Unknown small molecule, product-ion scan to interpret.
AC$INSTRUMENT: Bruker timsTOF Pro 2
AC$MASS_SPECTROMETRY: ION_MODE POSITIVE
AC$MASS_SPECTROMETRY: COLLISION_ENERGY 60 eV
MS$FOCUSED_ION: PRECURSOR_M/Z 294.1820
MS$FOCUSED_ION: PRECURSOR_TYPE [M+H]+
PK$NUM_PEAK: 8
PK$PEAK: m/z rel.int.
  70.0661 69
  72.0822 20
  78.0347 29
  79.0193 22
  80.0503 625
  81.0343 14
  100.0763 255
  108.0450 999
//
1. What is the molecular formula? C15H23N3O3
2. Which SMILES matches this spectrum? CC(C)Oc1ccc(CNC(=O)C2CN(C)CCO2)cn1
